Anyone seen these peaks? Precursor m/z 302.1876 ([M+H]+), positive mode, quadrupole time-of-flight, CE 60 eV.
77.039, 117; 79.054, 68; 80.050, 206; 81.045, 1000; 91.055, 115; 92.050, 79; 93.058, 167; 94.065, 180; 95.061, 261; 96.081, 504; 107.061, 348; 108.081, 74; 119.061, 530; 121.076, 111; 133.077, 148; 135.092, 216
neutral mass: 301.1790
formula: C17H23N3O2
fragments: 119.061 C7H7N2+; 107.061 C6H7N2+; 96.081 C6H10N+; 95.061 C5H7N2+; 81.045 C4H5N2+
smiles: c1ccc(OCCN2CCCC(c3ccn[nH]3)C2)cc1OC
